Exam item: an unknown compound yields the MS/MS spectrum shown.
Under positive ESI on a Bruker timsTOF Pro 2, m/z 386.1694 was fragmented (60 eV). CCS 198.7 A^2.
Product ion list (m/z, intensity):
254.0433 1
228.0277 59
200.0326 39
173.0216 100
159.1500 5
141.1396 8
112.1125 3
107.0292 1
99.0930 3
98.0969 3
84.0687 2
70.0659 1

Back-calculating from [M+H]+, 386.1694 - 1.0073 yields a neutral mass of 385.1621 Da.
Mass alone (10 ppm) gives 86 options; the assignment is C18H22F3N3O3, error +2.1 ppm, RDBE 8.
So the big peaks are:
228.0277 C10H5F3NO2+, loss of C8H18N2O
200.0326 C9H5F3NO+, loss of C9H18N2O2
159.1500 C8H19N2O+, loss of C10H4F3NO2
141.1396 C8H17N2+, loss of C10H6F3NO3
99.0930 C5H11N2+, loss of C13H12F3NO3
The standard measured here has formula C18H22F3N3O3 and structure C1CN(CC(O)CC)CCN1C(=O)c1cc2ccc(OC(F)(F)F)cc2[nH]1.
